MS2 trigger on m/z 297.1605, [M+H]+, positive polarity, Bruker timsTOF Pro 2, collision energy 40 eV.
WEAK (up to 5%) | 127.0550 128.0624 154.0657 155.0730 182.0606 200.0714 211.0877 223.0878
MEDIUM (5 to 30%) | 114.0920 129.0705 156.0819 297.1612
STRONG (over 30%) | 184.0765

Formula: C18H20N2O2
Smiles: CC1(O)CCN(C(=O)c2cncc(-c3ccccc3)c2)CC1
